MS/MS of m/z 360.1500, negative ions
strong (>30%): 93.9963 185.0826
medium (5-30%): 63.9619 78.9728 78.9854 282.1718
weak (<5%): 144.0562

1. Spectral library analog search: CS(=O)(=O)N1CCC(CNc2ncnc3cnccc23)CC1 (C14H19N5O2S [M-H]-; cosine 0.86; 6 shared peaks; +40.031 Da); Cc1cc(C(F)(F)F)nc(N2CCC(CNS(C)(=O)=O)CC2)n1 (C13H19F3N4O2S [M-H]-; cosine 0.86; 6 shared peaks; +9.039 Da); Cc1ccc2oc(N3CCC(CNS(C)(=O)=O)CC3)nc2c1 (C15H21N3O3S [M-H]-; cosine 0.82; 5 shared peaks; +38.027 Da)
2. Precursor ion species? [M-H]-
3. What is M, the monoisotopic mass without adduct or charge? 361.1572
4. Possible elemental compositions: C11H22F3N5O5 (-0.1 ppm), C17H23N5O2S (+0.1 ppm), C12H23F4N5OS (+3.7 ppm), C15H28N3O3PS (-4.5 ppm); 34 CHNOPSFCl formulas within 5 ppm
5. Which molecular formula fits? C17H23N5O2S
6. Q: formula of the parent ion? C17H22N5O2S-
7. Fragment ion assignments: 282.1718 C16H20N5-, 185.0826 C10H9N4-, 93.9963 CH4NO2S-, 78.9854 CH3O2S-, 63.9619 O2S-
8. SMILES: Cc1nc(NC2CCCC2CNS(C)(=O)=O)cc(-c2ccccn2)n1
9. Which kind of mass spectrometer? Orbitrap ID-X
10. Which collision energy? NCE 60%
